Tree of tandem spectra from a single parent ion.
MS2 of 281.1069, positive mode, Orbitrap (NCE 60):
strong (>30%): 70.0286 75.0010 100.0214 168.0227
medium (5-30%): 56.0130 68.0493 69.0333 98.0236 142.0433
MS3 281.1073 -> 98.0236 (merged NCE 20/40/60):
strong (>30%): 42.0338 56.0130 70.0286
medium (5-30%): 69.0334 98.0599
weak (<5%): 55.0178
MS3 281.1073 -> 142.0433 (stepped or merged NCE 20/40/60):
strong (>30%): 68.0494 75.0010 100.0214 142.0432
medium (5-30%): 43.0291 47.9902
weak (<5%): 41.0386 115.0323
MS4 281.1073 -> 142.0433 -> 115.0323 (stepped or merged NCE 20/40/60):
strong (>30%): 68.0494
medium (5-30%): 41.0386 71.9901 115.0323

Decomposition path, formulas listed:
C12H17N4O2S+ -(C7H9NO2)-> C5H8N3S+ -(CHN)-> C4H7N2S+
{"adduct": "[M+H]+", "formula": "C12H16N4O2S", "smiles": "O=C(Nc1nc(C2CC2)ns1)N1CCC2(O)CC2C1"}
